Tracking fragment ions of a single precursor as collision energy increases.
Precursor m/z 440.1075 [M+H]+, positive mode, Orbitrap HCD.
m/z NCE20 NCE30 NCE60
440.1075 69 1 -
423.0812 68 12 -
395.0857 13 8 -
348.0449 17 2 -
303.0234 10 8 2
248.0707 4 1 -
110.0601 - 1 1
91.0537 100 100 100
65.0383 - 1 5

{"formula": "C21H22BrN5O", "smiles": "NC(=O)C1CCN(c2nnc(-c3cccc(Br)c3)n2Cc2ccccc2)CC1"}
